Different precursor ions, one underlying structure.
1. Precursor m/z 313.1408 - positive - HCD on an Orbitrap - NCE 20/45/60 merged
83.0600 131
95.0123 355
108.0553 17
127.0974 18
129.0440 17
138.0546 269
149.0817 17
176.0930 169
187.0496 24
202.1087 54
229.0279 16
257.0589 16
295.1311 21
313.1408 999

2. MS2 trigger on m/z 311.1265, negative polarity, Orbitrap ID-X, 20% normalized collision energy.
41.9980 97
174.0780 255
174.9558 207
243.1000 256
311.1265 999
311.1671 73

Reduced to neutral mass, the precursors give 312.1335 from 313.1408 as [M+H]+; 312.1338 from 311.1265 as [M-H]-.
formula: C15H16N6O2
fragments: from the [M+H]+ precursor, 202.1087 C10H12N5+; 176.0930 C8H10N5+; 138.0546 C7H8NO2+; 95.0123 C5H3O2+; 83.0600 C4H7N2+
smiles: Cc1nccn1-c1cc(NCCNC(=O)c2ccco2)ncn1
